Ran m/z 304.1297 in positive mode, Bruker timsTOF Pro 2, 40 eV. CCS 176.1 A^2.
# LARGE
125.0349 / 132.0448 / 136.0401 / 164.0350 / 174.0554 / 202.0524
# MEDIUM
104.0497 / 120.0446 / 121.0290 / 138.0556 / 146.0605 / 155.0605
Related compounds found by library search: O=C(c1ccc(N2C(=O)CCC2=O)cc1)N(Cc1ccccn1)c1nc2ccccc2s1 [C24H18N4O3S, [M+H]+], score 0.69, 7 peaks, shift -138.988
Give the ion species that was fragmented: [M+H]+
Formulas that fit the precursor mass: C15H17N3O4 (+1.7 ppm), C13H22FN3S2 (-4.9 ppm), C10H17F4N3O3 (+6.0 ppm), C13H14FN7O (-6.5 ppm); 37 CHNOPSFCl formulas within 10 ppm
Give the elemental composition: C15H17N3O4
Composition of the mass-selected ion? C15H18N3O4+
Annotate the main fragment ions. 174.0554 C10H8NO2+, 164.0350 C8H6NO3+, 136.0401 C7H6NO2+, 132.0448 C8H6NO+, 125.0349 C5H5N2O2+
Any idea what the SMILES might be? C(=O)(O)c1cccc(NC(=O)CCc2nc(C(C)C)no2)c1
